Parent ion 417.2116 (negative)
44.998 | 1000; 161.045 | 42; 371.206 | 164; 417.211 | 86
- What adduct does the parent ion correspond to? [M+HCOO]-
- Provide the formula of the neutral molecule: C19H32O7
- Fragment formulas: 371.206 C19H31O7-; 161.045 C6H9O5-; 44.998 CHO2-
- Biosynthetic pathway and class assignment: Terpenoids; Apocarotenoids
- Functional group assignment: ketone, alcohol, glycoside
- Proposed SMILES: O1C(CO)C(O)C(O)C(O)C1OC(C)CCC1C(C)=CC(=O)CC1(C)C
- What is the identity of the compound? 3,5,5-Trimethyl-4-[3-(beta-D-glucopyranosyloxy)butyl]-2-cyclohexene-1-one
- MS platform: Orbitrap ID-X
- Collision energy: NCE 20%
